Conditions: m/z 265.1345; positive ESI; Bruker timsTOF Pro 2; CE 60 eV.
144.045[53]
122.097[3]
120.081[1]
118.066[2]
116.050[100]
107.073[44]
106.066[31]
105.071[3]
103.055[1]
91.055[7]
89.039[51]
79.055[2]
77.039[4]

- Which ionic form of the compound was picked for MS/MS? [M+H]+
- Mass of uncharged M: 264.1263
- Formula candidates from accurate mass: C15H21O2P (-2.6 ppm), C17H16N2O (+3.6 ppm), C12H16F4N2 (+8.6 ppm); 15 CHNOPSFCl formulas within 10 ppm
- Formula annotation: C17H16N2O
- Indicative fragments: 77.039 = phenyl
- Please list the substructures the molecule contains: amide; benzene ring; indole
- Suggested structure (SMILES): Cc1ccc(NC(=O)c2c[nH]c3ccccc23)c(C)c1
